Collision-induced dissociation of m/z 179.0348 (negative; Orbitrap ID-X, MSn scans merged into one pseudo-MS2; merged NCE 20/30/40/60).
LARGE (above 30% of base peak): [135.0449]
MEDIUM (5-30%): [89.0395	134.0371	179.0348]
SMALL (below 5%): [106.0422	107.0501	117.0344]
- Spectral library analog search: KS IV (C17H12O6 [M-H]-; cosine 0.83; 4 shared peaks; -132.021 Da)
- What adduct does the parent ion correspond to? [M-H]-
- MONOISOTOPIC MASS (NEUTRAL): 180.0423
- Assigned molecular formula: C9H8O4
- What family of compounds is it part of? Cinnamic acids and derivatives / Hydroxycinnamic acids and derivatives
- What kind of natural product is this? Shikimates and Phenylpropanoids > Phenylpropanoids (C6-C3) > Cinnamic acids and derivatives
- Connectivity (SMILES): O=C(O)C=Cc1ccc(O)c(O)c1
- Proper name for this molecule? caffeic acid
- In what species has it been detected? Vitis vinifera, Olea europaea and others
